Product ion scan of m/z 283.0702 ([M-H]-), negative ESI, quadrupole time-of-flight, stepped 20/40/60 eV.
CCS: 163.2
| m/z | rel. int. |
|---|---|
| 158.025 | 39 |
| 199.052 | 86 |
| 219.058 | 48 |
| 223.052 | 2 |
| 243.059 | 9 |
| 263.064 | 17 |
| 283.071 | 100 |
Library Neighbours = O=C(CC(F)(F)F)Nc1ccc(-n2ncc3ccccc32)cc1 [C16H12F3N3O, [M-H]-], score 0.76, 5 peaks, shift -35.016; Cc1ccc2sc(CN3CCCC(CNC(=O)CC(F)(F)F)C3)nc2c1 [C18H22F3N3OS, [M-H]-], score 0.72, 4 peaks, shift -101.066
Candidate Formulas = C13H11F3N2O2 (+0.8 ppm), C10H21ClN2OS2 (-3.2 ppm), C8H12ClF3N6 (+3.8 ppm), C10H20O5S2 (+8.0 ppm), C7H14ClFN6O3 (-8.9 ppm); 39 CHNOPSFCl formulas within 10 ppm
Formula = C13H11F3N2O2
Fragments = 263.064 C13H9F2N2O2-, 243.059 C13H8FN2O2-, 199.052 C11H7N2O2-
Smiles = Cc1coc(-c2cccc(NC(=O)CC(F)(F)F)c2)n1
